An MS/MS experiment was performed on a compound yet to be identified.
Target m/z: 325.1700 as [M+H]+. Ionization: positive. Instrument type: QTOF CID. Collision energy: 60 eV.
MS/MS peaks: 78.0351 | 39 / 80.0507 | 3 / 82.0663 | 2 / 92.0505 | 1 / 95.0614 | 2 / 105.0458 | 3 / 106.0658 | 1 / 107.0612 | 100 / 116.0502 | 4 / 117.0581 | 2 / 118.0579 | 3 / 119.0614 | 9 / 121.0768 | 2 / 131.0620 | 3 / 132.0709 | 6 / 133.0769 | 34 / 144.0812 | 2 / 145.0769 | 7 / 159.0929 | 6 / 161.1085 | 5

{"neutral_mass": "324.1620", "precursor_ion": "C15H25N4O2S+", "formula": "C15H24N4O2S", "smiles": "CN(C1CCN(c2ccccn2)CC1)S(=O)(=O)N1CCCC1"}
